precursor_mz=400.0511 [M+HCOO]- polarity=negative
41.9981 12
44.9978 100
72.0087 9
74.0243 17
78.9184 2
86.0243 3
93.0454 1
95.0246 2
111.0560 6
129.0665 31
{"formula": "C14H18BrN3O3", "fragments": "129.0665 C5H9N2O2-; 111.0560 C5H7N2O-; 74.0243 C2H4NO2-; 72.0087 C2H2NO2-; 41.9981 CNO-", "rdbe": "7", "smiles": "O=C(NC(C)c1ccc(Br)cc1)N1CCOC(C(N)=O)C1", "instrument": "Orbitrap ID-X", "collision_energy": "NCE 60"}
